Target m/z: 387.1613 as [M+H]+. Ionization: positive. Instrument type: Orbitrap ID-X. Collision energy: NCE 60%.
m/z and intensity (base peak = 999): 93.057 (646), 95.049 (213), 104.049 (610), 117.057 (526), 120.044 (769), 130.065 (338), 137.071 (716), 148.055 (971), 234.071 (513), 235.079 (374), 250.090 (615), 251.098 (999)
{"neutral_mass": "386.1543", "precursor_ion": "C23H20FN4O+", "fragments": "251.098 C16H12FN2+; 137.071 C7H9N2O+; 120.044 C7H6NO+", "formula": "C23H19FN4O", "rdbe": "16", "groups": "amide; benzene ring; pyridine; pyrazole; aryl fluoride", "smiles": "O=C(Cc1cccnc1)NCc1cn(-c2ccccc2)nc1-c1ccc(F)cc1"}
